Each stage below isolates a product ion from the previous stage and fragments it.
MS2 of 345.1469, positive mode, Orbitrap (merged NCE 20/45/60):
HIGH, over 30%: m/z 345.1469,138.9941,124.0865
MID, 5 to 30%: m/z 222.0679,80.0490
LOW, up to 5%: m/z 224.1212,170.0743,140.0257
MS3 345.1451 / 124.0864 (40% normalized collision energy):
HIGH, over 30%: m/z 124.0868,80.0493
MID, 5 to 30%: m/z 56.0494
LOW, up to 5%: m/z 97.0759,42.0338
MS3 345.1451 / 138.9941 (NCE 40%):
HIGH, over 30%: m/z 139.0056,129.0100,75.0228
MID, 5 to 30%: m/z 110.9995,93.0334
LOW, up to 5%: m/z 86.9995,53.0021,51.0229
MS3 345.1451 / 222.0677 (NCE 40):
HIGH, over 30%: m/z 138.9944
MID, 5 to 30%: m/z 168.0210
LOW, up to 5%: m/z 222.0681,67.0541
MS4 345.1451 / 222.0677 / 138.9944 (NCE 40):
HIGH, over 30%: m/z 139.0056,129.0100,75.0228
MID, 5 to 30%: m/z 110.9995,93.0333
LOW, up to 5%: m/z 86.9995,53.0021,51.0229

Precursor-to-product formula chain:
C18H22ClN4O+, minus C12H12ClNO gives C6H10N3+
C18H22ClN4O+, minus C11H18N4 gives C7H4ClO+
C18H22ClN4O+, minus C6H9N3 gives C12H13ClNO+, minus C5H9N gives C7H4ClO+
adduct: [M+H]+
formula: C18H21ClN4O
smiles: Cc1cc(N(C)C2CCN(C(=O)c3cccc(Cl)c3)CC2)ncn1
